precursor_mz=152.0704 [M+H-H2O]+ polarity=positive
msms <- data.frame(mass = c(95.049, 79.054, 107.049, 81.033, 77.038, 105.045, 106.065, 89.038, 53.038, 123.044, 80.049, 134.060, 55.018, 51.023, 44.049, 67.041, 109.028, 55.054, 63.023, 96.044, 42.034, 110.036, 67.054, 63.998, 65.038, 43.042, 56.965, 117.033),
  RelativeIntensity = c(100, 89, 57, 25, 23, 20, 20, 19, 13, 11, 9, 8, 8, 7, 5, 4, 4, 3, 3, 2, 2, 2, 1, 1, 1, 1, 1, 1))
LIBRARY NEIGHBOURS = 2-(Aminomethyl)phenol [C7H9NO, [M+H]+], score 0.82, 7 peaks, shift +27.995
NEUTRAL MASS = 169.0739
CANDIDATE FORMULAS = C6H13F2NS (+0.1 ppm), C8H11NO3 (-1.2 ppm)
FORMULA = C8H11NO3
FRAGMENTS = 123.044 C7H7O2+; 107.049 C7H7O+; 106.065 C7H8N+; 95.049 C6H7O+; 89.038 C7H5+; 81.033 C5H5O+; 79.054 C6H7+; 77.038 C6H5+
DIAGNOSTIC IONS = 77.038 = phenyl
CLASS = Benzenediols
NP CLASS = Alkaloids > Tyrosine alkaloids > Phenylethylamines
SMILES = NCC(O)c1ccc(O)c(O)c1
NAME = norepinephrine
REPORTED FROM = Vicia faba, Portulaca oleracea, among others
INSTRUMENT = Orbitrap ID-X
COLLISION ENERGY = NCE 60
